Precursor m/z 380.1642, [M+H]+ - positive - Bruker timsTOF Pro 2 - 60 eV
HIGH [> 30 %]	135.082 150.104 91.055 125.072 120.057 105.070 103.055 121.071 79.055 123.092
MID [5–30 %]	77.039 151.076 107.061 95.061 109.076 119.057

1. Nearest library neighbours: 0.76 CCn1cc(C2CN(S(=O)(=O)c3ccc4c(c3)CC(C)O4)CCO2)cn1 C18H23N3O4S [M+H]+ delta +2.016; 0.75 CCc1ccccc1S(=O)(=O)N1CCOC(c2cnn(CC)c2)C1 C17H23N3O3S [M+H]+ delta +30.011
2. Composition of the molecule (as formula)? C18H25N3O4S
3. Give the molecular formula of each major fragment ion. 150.104 C8H12N3+, 135.082 C9H11O+, 125.072 C6H9N2O+, 120.057 C6H6N3+, 91.055 C7H7+
4. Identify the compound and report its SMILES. CCn1cc(C2CN(S(=O)(=O)c3cc(C)c(OC)cc3C)CCO2)cn1
